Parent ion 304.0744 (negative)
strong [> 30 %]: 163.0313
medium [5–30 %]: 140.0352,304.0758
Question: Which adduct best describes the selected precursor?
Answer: [M-H]-
Question: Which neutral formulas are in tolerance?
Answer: C14H12FN3O4 (+1.6 ppm), C15H8FN7 (-2.8 ppm), C9H15N5O5S (+7.5 ppm), C10H18ClF2NO5 (-8.1 ppm); 55 CHNOPSFCl formulas within 10 ppm
Question: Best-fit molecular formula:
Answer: C14H12FN3O4
Question: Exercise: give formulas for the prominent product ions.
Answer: 163.0313 C8H4FN2O-, 140.0352 C6H6NO3-
Question: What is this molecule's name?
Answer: (1r,3r)-3-[5-(3-fluorophenyl)-1,2,4-oxadiazole-3-amido]cyclobutane-1-carboxylic acid
Question: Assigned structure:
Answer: C1(C(=O)O)CC(NC(=O)c2noc(-c3cccc(F)c3)n2)C1
Question: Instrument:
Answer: Bruker timsTOF Pro 2
Question: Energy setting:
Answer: 20 eV
Question: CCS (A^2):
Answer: 185.6
